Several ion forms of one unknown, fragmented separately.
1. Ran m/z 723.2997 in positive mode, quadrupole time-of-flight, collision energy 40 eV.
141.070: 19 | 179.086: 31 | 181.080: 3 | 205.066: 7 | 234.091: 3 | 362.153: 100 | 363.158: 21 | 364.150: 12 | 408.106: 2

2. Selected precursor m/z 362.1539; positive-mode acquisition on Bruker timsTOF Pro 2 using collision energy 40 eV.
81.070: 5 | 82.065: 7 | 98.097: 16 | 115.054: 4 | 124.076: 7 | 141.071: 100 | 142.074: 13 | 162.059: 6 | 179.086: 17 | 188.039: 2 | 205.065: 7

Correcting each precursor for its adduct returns 361.1462 from 723.2997 as [2M+H]+; 361.1466 from 362.1539 as [M+H]+.
Formula:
C18H23N3O3S
Fragmentation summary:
from the [2M+H]+ precursor, 362.153 C18H24N3O3S+; 141.070 C11H9+
Tentative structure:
NS(=O)(=O)CC1CCN(C(=O)NCc2ccc3ccccc3c2)CC1
